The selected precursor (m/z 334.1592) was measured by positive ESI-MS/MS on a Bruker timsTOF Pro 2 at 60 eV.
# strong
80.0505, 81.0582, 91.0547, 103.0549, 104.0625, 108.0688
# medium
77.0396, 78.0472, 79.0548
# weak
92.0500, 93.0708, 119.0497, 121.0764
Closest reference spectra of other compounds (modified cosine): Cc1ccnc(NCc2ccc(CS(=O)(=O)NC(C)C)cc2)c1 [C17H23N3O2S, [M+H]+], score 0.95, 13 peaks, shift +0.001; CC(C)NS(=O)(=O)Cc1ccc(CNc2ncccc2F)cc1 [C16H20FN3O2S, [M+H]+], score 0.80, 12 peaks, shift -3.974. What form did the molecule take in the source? [M+H]+. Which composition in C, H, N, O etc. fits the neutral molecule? C17H23N3O2S. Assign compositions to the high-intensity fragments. 108.0688 C6H8N2+; 104.0625 C8H8+; 103.0549 C8H7+; 91.0547 C7H7+; 80.0505 C5H6N+; 79.0548 C6H7+; 78.0472 C6H6+; 77.0396 C6H5+. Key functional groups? sulfonamide, benzene ring, pyridine. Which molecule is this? 1-(4-{[(6-methylpyridin-2-yl)amino]methyl}phenyl)-N-(propan-2-yl)methanesulfonamide. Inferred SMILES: Cc1cccc(NCc2ccc(CS(=O)(=O)NC(C)C)cc2)n1.
